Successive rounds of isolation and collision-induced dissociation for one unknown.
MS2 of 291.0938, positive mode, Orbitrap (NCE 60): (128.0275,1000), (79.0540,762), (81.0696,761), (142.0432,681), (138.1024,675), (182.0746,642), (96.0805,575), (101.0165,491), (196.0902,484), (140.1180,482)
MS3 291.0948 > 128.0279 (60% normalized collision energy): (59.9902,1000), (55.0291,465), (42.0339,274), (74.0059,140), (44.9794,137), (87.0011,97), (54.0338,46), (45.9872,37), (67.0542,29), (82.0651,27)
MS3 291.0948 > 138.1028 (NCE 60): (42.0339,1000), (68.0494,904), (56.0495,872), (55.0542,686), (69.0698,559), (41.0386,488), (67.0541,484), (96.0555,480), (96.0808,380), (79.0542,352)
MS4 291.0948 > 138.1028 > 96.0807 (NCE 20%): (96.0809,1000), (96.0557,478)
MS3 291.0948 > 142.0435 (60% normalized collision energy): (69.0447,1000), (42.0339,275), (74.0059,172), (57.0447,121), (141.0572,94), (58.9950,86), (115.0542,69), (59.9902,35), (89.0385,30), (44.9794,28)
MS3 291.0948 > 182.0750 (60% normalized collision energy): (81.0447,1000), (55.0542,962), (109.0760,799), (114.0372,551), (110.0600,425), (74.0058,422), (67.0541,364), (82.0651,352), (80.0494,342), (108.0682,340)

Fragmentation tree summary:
C10H19N4O2S2+ -(C6H13NO2S)-> C4H6N3S+
C10H19N4O2S2+ -(C5H11NO2S)-> C5H8N3S+
C10H19N4O2S2+ -(C2H7NO2S)-> C8H12N3S+
Ionization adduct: [M+H]+. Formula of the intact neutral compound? C10H18N4O2S2. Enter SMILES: C1CCC(CNS(C)(=O)=O)N(c2nc(C)ns2)C1.
